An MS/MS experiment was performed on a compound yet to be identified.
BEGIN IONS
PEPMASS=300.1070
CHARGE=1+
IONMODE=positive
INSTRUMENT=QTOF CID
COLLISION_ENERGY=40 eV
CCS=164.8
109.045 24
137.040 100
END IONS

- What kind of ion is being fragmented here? [M+H]+
- Elemental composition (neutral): C14H18FNO3S
- Functional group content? amide, sulfone, benzene ring, aryl fluoride
- Please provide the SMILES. Cc1ccc(C(=O)N2CCS(=O)(=O)C(C)(C)C2)c(F)c1
